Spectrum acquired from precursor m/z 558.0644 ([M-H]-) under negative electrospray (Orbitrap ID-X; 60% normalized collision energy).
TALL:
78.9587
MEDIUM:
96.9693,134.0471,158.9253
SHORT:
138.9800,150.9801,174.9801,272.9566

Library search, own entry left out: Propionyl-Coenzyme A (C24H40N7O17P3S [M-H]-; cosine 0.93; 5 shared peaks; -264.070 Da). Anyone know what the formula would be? C15H23N5O14P2. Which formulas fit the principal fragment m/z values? 158.9253 HO6P2-, 96.9693 H2O4P-, 78.9587 O3P-. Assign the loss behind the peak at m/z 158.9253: C15H21N5O8. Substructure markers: 134.0471 = deprotonated adenine; 96.9693 = dihydrogen phosphate; 78.9587 = metaphosphate. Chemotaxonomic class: Purine nucleotides / Purine ribonucleotides. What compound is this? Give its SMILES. Nc1ncnc2c1ncn2C1OC(COP(=O)(O)OP(=O)(O)OCC(O)C(O)C(O)C=O)C(O)C1O. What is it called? Adenosine 5'-diphosphoribose. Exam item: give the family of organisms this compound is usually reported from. Fabaceae.
